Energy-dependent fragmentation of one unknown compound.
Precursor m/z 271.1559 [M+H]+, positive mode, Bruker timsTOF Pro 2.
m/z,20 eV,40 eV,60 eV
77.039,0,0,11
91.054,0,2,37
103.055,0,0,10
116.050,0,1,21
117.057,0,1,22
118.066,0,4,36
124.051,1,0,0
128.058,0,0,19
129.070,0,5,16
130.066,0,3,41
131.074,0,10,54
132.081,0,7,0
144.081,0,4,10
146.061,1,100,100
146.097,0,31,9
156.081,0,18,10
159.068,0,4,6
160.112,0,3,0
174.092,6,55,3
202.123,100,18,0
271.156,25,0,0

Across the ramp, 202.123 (C13H16NO+) is the base peak at the low end and 146.061 (C9H8NO+) at the high end.
fragments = 202.123 C13H16NO+; 174.092 C11H12NO+; 156.081 C11H10N+; 146.097 C10H12N+; 146.061 C9H8NO+; 131.074 C9H9N+; 130.066 C9H8N+; 129.070 C10H9+
formula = C15H18N4O
smiles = Cc1cccc2c1N(C(=O)CCn1cncn1)CCC2
